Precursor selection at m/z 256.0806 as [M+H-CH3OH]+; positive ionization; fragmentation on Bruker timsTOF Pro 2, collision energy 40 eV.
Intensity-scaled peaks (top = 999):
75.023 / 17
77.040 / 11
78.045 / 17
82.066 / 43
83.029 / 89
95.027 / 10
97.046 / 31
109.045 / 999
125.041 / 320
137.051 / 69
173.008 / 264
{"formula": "C13H18FNO3S", "groups": "methoxy, sulfonamide, benzene ring, piperidine, aryl fluoride", "smiles": "COC1CCN(S(=O)(=O)c2ccc(C)cc2F)CC1", "name": "1-(2-fluoro-4-methylbenzenesulfonyl)-4-methoxypiperidine"}
